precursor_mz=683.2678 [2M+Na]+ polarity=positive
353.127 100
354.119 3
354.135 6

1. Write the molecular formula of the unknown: C18H19FN2O3
2. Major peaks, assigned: 353.127 C18H19FN2NaO3+
3. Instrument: Bruker timsTOF Pro 2
4. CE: 20/40/60 eV combined
